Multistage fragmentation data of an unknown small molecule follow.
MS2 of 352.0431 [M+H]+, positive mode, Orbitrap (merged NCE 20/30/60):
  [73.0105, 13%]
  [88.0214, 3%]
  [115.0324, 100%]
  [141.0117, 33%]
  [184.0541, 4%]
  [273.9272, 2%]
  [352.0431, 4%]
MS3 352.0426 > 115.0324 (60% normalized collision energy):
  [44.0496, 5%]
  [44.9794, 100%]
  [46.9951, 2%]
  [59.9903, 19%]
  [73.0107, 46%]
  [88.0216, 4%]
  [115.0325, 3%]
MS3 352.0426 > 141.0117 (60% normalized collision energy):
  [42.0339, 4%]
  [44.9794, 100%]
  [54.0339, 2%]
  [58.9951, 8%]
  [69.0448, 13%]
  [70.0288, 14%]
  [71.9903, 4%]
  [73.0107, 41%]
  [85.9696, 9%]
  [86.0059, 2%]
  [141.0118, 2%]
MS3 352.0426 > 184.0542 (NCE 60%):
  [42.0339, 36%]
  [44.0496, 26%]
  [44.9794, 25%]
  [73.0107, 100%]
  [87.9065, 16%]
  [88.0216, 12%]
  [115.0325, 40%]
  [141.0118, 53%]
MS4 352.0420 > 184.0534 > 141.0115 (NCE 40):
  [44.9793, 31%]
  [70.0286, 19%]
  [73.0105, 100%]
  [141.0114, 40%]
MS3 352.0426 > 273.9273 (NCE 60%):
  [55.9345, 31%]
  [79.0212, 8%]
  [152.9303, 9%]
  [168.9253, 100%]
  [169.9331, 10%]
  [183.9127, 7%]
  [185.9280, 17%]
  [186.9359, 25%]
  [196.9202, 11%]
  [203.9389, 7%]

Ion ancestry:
C14H14N3O4S2+ -(C10H7NO4S)-> C4H7N2S+
C14H14N3O4S2+ -(C9H9NO3S)-> C5H5N2OS+
C14H14N3O4S2+ -(C7H4O3S)-> C7H10N3OS+ -(C2H5N)-> C5H5N2OS+
1. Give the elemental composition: C14H13N3O4S2
2. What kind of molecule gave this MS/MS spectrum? Benzothiazines
3. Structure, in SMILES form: Cc1cnc(NC(=O)C2=C(O)c3ccccc3S(=O)(=O)N2C)s1
4. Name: meloxicam
